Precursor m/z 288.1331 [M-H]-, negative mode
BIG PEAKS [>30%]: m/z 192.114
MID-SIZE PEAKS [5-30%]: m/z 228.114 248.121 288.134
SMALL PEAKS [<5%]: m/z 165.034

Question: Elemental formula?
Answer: C13H18F3N3O
Question: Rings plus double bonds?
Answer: 5
Question: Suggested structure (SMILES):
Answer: N(CCC(F)(F)F)(C(=O)c1cc[nH]n1)C1CCCCC1
Question: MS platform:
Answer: Bruker timsTOF Pro 2
Question: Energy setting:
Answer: 20 eV
Question: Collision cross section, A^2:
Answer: 165.9
